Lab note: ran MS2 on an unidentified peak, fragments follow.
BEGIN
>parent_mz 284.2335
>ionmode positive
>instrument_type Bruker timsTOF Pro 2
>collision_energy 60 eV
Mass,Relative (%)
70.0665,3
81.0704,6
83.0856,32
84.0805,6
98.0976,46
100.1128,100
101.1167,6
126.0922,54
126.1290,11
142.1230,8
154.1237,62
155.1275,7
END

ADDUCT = [M+H]+
FORMULA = C15H29N3O2
GROUPS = amide; urea
SMILES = CC(C)C(C)NC(=O)NCCC(=O)N1CCCCCC1
